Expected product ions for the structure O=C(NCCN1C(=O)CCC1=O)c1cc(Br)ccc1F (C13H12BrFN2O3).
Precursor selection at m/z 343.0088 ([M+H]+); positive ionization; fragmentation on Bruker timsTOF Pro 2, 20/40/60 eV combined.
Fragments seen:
STRONG [> 30 %]: 172.940 [C6H3BrF+] / 200.936 [C7H3BrFO+]
MEDIUM [5–30 %]: 94.021 [C6H3F+] / 125.072 / 126.056 / 343.010 [C13H13BrFN2O3+]
CCS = 167.1
